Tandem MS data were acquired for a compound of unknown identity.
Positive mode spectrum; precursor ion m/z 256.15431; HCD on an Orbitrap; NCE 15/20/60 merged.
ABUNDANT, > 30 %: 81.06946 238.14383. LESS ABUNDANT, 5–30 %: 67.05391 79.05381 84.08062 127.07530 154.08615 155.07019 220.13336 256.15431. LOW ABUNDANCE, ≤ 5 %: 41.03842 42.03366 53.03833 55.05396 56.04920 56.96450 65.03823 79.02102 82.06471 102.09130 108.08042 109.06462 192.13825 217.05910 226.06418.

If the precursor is [M+H]+, then M = 256.15431 - 1.0073 = 255.1470 Da.
Note: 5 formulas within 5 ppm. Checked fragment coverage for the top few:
C13H21NO4 -0.1 ppm, 89%
C11H23F2NOS +0.8 ppm, 40%
C8H22ClN5O2 +3.3 ppm, 1%
C7H22N5O3P +3.9 ppm, 18%
C10H22FNO5 -4.6 ppm, 1%
In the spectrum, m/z 154.08615 is attributed to C8H12NO2+ from C13H21NO4, which C11H23F2NOS cannot reproduce.
Best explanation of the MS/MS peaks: C13H21NO4 (-0.1 ppm, RDBE 4).
Annotated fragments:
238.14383 C13H20NO3+, loss of water (H2O)
220.13336 C13H18NO2+, loss of two waters (H4O2)
154.08615 C8H12NO2+, loss of C5H10O2
84.08062 C5H10N+, loss of C8H12O4
81.06946 C6H9+, loss of C7H13NO4
79.05381 C6H7+, loss of C7H15NO4
67.05391 C5H7+, loss of C8H15NO4
Structure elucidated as O=C(O)C1CCCC(C(=O)NCC2(CO)CC2)C1; its formula is C13H21NO4.
Can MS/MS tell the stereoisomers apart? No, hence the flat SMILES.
